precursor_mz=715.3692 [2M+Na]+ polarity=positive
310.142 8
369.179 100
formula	C19H26N2O4
fragments	369.179 C19H26N2NaO4+; 310.142 C17H21NNaO3+
smiles	NC(=O)CC1(O)CCCN(C(=O)c2cccc(OC3CCCC3)c2)C1
name	2-{1-[3-(cyclopentyloxy)benzoyl]-3-hydroxypiperidin-3-yl}acetamide
instrument	Bruker timsTOF Pro 2
collision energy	60 eV
ccs	263.6
